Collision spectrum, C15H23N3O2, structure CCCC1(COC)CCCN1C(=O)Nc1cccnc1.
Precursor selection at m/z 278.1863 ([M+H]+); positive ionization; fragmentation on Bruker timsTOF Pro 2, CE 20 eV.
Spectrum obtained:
strong (>30%): 278.187 [C15H24N3O2+] 158.155 [C9H20NO+] 121.040 [C6H5N2O+]
medium (5-30%): 126.128 [C8H16N+]
weak (<5%): 184.134 [C10H18NO2+]
